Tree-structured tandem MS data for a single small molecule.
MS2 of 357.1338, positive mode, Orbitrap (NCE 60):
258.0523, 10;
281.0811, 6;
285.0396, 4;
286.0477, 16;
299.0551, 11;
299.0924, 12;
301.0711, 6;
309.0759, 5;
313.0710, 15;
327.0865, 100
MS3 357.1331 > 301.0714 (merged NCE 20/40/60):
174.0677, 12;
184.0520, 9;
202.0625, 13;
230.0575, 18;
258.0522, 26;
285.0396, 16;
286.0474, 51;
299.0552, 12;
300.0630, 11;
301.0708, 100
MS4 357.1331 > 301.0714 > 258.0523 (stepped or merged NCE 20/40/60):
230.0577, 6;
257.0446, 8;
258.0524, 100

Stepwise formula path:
C20H21O6+ -(C4H8)-> C16H13O6+ -(C2H3O)-> C14H10O5+
Ionized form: [M+H]+. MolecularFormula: C20H20O6. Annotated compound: (+/-)-Deoxyherqueinone. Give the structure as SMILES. COC1=C(O)c2c(O)c3c(c4c(C)cc(O)c(c24)C1=O)OC(C)C3(C)C.
